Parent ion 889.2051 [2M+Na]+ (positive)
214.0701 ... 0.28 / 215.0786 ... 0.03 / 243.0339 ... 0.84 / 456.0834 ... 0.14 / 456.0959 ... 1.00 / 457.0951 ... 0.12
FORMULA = C21H18F3N3O2S
FRAGMENTS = 243.0339 C11H6F2N2NaO+, 215.0786 C10H10F3N2+
SMILES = O=C(Cn1cccc(C(F)(F)F)c1=O)NC1CCCc2nc(-c3ccccc3)sc21
INSTRUMENT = Bruker timsTOF Pro 2
COLLISION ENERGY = 60 eV
CCS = 266.0
